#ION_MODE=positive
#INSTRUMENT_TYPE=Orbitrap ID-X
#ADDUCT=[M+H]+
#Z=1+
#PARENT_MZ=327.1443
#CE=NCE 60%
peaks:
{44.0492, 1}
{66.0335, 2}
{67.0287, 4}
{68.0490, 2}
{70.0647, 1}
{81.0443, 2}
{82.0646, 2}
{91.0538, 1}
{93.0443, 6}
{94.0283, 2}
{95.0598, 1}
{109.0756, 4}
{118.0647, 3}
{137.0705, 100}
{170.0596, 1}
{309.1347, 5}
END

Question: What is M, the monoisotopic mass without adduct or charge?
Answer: 326.1379
Question: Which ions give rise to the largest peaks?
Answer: 309.1347 C17H17N4O2+
Question: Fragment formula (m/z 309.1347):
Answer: C17H17N4O2+
Question: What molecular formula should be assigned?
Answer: C17H18N4O3
Question: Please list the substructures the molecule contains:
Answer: amide; ketone; aniline nitrogen; benzene ring; morpholine; pyrimidine
Question: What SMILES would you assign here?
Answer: CC(=O)c1ccc(NC(=O)c2cc(N3CCOCC3)ncn2)cc1
